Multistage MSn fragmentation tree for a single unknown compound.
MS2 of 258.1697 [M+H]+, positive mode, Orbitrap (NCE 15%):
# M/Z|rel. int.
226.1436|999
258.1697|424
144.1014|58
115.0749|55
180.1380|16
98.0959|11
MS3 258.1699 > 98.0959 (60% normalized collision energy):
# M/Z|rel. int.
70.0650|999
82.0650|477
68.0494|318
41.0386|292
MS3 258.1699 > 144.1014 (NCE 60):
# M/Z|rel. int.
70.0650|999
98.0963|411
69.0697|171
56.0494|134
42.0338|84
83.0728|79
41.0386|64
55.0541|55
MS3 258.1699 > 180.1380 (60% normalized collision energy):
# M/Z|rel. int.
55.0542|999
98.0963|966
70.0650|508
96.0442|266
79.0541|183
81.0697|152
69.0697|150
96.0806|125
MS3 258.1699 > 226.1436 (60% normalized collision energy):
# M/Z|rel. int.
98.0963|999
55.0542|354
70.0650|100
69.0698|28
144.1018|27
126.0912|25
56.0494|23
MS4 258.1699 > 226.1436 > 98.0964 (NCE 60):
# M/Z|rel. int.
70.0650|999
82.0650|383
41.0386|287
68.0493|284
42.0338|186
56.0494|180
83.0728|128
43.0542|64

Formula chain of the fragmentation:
C13H24NO4+ -(C7H12O4)-> C6H12N+
C13H24NO4+ -(C6H10O2)-> C7H14NO2+
C13H24NO4+ -(C2H6O3)-> C11H18NO+
C13H24NO4+ -(CH4O)-> C12H20NO3+ -(C6H8O3)-> C6H12N+
Formula: C13H23NO4
Smiles: COC(C)CCC(=O)N1CCCC(C)(C(=O)O)C1
